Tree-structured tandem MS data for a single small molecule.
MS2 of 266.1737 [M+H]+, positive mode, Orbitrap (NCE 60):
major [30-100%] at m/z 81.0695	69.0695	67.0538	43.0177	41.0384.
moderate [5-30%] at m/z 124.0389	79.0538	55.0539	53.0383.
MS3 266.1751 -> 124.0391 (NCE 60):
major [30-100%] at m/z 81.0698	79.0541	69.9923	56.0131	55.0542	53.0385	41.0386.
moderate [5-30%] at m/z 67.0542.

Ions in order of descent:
C15H24NO3+ -(C9H18O)-> C6H6NO2+
1. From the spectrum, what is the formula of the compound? C15H23NO3
2. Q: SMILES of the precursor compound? CC(C)=CC1C(C(=O)NC2CC(C(=O)O)C2)C1(C)C
